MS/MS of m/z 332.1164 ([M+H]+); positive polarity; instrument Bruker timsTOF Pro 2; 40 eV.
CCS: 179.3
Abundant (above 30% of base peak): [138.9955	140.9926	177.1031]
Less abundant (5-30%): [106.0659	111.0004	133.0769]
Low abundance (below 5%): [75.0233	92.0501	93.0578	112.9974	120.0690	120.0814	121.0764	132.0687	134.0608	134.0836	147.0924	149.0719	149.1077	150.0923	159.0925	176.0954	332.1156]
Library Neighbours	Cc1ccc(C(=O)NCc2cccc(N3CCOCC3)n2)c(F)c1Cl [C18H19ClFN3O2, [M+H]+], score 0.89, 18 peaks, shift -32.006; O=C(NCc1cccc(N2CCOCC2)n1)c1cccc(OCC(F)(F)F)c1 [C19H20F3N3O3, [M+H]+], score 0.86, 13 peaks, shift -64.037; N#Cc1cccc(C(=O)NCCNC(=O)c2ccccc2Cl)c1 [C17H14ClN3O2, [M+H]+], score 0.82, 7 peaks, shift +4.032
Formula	C17H18ClN3O2
Fragments	177.1031 C10H13N2O+; 147.0924 C9H11N2+; 138.9955 C7H4ClO+; 134.0836 C8H10N2+; 133.0769 C8H9N2+; 120.0690 C7H8N2+; 111.0004 C6H4Cl+; 106.0659 C7H8N+
Name	4-chloro-N-{[6-(morpholin-4-yl)pyridin-2-yl]methyl}benzamide
Smiles	O=C(NCc1cccc(N2CCOCC2)n1)c1ccc(Cl)cc1
